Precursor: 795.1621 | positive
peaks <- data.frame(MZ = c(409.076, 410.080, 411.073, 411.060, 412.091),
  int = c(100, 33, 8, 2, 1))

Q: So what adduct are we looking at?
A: [2M+Na]+
Q: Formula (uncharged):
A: C18H18N4O2S2
Q: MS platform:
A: Bruker timsTOF Pro 2
Q: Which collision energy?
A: 20 eV
Q: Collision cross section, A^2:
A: 262.9
